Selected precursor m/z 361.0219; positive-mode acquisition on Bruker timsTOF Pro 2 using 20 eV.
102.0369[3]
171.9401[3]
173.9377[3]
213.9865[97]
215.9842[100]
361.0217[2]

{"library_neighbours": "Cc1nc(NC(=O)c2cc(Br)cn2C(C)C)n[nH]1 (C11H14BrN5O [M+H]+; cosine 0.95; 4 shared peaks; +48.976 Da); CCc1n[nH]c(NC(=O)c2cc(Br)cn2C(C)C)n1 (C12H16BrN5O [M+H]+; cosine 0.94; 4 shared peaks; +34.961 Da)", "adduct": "[M+H]+", "formula": "C13H17BrN2O3S", "smiles": "CC(C)n1cc(Br)cc1C(=O)NC1(C(=O)O)CCSC1", "name": "3-[4-bromo-1-(propan-2-yl)-1H-pyrrole-2-amido]thiolane-3-carboxylic acid"}
